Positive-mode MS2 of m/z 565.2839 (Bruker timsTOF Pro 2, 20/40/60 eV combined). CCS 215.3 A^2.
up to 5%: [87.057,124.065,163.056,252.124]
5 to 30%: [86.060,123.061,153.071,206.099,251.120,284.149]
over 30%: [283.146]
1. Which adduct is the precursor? [2M+H]+
2. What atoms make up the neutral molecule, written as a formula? C14H19FN2O3
3. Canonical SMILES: COCc1cc(CNC(=O)C2COCCN2)ccc1F
